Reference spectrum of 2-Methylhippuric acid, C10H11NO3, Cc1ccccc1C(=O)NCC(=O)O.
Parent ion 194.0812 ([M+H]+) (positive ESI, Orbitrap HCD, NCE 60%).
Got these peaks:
abundant (30-100%): 91.0539
less abundant (5-30%): 65.0383 109.0645 119.0489
